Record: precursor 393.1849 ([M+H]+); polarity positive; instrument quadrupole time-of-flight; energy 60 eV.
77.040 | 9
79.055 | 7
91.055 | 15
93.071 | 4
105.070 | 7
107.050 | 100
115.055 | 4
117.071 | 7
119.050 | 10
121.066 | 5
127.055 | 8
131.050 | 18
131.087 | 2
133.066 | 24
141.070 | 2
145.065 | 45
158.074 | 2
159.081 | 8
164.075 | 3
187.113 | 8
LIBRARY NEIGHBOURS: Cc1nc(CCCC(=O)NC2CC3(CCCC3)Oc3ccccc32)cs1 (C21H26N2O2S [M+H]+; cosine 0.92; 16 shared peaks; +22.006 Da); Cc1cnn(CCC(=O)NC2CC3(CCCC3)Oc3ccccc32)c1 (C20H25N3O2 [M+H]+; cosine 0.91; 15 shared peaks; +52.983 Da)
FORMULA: C20H28N2O4S
SMILES: CC1CCS(=O)(=O)CCN1C(=O)NC1CC2(CCCC2)Oc2ccccc21
